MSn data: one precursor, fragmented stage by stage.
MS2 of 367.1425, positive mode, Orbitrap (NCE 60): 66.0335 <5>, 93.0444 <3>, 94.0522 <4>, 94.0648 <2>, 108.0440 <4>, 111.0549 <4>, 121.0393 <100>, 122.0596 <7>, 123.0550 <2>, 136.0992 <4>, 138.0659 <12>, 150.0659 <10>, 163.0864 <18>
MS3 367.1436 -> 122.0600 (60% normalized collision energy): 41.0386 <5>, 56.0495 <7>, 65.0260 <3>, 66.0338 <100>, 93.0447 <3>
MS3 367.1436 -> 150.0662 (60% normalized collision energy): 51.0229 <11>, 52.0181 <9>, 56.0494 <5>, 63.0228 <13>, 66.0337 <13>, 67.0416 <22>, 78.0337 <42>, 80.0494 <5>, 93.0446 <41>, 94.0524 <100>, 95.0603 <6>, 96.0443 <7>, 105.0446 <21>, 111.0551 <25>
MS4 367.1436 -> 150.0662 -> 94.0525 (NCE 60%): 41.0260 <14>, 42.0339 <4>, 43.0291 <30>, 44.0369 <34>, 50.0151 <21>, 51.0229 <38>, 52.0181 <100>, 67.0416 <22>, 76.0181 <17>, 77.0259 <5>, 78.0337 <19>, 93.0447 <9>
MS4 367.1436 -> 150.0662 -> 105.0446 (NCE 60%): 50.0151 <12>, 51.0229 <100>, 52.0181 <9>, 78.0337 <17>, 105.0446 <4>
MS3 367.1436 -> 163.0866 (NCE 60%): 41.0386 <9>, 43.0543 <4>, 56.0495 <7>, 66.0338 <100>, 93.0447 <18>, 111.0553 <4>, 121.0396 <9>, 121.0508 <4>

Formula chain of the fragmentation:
C16H23N4O4S+ -(C9H15N3O3S)-> C7H8NO+
C16H23N4O4S+ -(C9H15NO3S)-> C7H8N3O+ -(C2H2NO)-> C5H6N2+
C16H23N4O4S+ -(C9H15NO3S)-> C7H8N3O+ -(CH3NO)-> C6H5N2+
C16H23N4O4S+ -(C7H12N2O3S)-> C9H11N2O+
Precursor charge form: [M+H]+
Formula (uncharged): C16H22N4O4S
Please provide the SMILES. CC(C)Nc1ccc(C(=O)N2CC3(C2)C(C(N)=O)CCS3(=O)=O)cn1
